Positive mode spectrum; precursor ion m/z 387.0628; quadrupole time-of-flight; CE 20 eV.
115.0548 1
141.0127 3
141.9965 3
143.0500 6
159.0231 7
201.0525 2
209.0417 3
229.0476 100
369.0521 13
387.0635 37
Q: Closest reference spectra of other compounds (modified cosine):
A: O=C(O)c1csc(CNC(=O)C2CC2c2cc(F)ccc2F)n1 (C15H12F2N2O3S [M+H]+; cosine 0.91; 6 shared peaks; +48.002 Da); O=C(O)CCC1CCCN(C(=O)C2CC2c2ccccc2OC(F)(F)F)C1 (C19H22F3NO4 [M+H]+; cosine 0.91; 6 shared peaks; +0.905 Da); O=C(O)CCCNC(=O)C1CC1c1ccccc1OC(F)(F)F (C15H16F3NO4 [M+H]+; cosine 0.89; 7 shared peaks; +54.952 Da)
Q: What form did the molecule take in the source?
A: [M+H]+
Q: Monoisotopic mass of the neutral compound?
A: 386.0548
Q: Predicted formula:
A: C16H13F3N2O4S
Q: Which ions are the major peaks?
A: 369.0521 C16H12F3N2O3S+; 229.0476 C11H8F3O2+
Q: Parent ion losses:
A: H2O (water) to 369.0521
Q: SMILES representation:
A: O=C(O)c1csc(CNC(=O)C2CC2c2ccccc2OC(F)(F)F)n1
